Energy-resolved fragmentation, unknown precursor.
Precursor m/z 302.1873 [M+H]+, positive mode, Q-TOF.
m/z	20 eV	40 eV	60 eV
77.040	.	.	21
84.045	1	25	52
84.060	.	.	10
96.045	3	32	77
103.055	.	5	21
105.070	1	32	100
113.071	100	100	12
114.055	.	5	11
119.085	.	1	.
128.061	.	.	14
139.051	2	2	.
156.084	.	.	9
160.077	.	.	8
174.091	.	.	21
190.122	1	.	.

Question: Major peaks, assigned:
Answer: 174.091 C11H12NO+; 128.061 C10H8+; 113.071 C5H9N2O+; 96.045 C5H6NO+; 84.045 C4H6NO+; 77.040 C6H5+
Question: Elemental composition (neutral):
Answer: C17H23N3O2
Question: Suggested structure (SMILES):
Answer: Cc1cccc(C(C)(C)CNC(=O)NCc2cc(C)on2)c1
Question: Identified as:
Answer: 3-[(5-methyl-1,2-oxazol-3-yl)methyl]-1-[2-methyl-2-(3-methylphenyl)propyl]urea
